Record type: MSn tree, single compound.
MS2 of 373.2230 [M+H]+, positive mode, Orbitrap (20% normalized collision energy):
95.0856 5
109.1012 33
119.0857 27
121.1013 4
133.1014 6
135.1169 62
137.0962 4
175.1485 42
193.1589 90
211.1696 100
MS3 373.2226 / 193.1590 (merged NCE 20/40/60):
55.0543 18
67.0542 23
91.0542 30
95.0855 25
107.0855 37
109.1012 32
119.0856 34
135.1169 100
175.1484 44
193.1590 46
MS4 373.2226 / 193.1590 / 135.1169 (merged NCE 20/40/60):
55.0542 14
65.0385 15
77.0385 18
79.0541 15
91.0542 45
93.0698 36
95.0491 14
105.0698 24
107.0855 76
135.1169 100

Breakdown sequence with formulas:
C19H33O7+, minus C6H12O6 gives C13H21O+, minus C3H6O gives C10H15+
Identify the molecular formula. C19H32O7
Based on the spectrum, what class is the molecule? Lipids and lipid-like molecules > Fatty Acyls > Fatty acyl glycosides
What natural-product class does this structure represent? Terpenoids / Apocarotenoids
What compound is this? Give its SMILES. C1=C(C)C(CCC(C)OC2OC(CO)C(O)C(O)C2O)C(C)(C)CC1=O
Substance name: 3,5,5-Trimethyl-4-[3-(beta-D-glucopyranosyloxy)butyl]-2-cyclohexene-1-one
